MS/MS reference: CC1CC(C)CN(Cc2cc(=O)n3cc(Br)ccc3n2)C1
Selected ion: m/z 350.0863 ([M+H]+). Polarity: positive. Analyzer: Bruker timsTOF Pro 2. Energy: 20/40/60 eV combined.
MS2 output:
(350.0869,100)
(332.0761,8)
(236.9664,54)
(210.9870,9)
(208.9717,26)
(182.9558,8)
(126.1281,40)
(114.1279,16)
Collision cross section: 175.3
